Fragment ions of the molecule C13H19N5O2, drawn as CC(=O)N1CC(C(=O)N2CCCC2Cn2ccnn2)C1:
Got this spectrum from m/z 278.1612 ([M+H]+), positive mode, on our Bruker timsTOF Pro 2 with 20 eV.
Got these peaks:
+++ [> 30 %]:
138.092 209.129 278.161
++ [5–30 %]:
165.113
+ [≤ 5 %]:
84.081 179.118 195.114 207.124 250.157
Ion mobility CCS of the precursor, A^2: 153.8
